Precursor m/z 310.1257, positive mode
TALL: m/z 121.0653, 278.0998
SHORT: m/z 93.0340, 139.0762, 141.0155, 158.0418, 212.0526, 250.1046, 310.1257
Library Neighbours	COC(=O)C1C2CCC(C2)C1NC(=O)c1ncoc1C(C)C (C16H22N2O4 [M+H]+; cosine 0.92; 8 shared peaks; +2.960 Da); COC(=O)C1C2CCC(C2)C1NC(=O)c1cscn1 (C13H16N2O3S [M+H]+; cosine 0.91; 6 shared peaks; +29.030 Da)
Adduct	[M+H]+
Neutral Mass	309.1176
Candidate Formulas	C16H17F2NO3 (+2.5 ppm), C13H22Cl2FN3 (+3.0 ppm), C16H20FNO2S (-4.7 ppm), C11H18ClF2N5O (+5.3 ppm), C9H14F3N7O2 (+7.5 ppm); 33 CHNOPSFCl formulas within 10 ppm
Formula	C16H17F2NO3
Fragments	278.0998 C15H14F2NO2+; 212.0526 C10H8F2NO2+; 121.0653 C8H9O+
Neutral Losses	CH4O (methanol) to 278.0998
Smiles	COC(=O)C1C2CCC(C2)C1NC(=O)c1c(F)cccc1F
Instrument	Bruker timsTOF Pro 2
Collision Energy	20 eV
Ccs	163.3
